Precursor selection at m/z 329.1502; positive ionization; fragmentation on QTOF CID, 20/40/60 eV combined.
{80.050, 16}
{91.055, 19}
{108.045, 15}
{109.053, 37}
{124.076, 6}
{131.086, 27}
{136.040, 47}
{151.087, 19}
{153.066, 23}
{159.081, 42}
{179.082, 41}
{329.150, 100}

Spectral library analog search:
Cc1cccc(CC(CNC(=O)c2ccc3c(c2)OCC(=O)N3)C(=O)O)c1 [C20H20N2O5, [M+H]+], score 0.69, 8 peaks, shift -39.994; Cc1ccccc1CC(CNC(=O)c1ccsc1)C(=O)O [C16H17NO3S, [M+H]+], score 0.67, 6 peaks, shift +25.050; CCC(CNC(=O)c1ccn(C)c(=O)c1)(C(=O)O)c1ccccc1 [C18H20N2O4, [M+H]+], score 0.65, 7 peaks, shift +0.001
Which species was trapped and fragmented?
[M+H]+
What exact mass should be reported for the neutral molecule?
328.1423
Formula:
C18H20N2O4
For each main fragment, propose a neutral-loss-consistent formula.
179.082 C9H11N2O2+, 159.081 C11H11O+, 136.040 C7H6NO2+
Q: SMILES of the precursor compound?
CC(NC(=O)c1ccn(C)c(=O)c1)C(Cc1ccccc1)C(=O)O
